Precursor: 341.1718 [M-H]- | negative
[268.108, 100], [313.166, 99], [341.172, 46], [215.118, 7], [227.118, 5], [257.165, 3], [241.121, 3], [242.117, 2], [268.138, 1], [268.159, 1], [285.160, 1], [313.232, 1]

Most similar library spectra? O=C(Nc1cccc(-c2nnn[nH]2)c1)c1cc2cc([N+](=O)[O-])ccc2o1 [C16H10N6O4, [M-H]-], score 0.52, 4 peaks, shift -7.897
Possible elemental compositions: C16H26N2O6 (0.0 ppm), C15H32FO3PS (-0.9 ppm), C13H27FN2O7 (-3.4 ppm), C17H22N6O2 (-3.9 ppm); 23 CHNOPSFCl formulas within 5 ppm
Q: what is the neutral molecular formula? C17H22N6O2
Connectivity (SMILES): CN(C)C(=O)c1nnn(-c2ccc(NC(=O)CC3CCCC3)cc2)n1
MS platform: Orbitrap ID-X
Which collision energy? NCE 20%
